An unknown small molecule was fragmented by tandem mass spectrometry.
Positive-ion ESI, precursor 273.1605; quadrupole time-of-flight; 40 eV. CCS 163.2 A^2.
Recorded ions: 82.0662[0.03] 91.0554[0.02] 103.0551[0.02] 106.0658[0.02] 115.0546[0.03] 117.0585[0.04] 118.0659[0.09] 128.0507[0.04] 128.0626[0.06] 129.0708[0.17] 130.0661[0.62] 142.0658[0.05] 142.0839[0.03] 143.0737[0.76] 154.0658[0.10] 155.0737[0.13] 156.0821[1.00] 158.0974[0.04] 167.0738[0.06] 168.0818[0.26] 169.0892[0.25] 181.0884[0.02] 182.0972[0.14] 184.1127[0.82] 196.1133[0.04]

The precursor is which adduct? [M+H]+
Which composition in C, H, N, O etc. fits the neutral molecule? C16H20N2O2
Common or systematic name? 3-[2-(1H-indol-2-yl)piperidin-1-yl]propanoic acid
What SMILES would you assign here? O=C(O)CCN1CCCCC1c1cc2ccccc2[nH]1
